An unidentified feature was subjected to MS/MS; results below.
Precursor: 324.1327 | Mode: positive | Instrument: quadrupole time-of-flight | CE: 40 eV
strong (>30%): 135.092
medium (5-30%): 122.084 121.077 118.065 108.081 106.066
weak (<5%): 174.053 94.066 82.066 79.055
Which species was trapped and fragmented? [M+H]+
Neutral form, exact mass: 323.1245
Determine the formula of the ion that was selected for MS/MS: C16H17F3N3O+
What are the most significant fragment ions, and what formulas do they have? 122.084 C7H10N2+, 118.065 C8H8N+, 108.081 C7H10N+, 106.066 C7H8N+, 94.066 C6H8N+, 82.066 C5H8N+
Suggest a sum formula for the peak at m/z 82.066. C5H8N+
Lost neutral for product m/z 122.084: C9H7F3NO
Elemental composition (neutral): C16H16F3N3O
Calculate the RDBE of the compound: 9
Present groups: amide, tertiary amine, benzene ring, trifluoromethyl
Identify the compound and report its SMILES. N(C(=O)CN1CCn2cccc2C1)c1ccc(C(F)(F)F)cc1
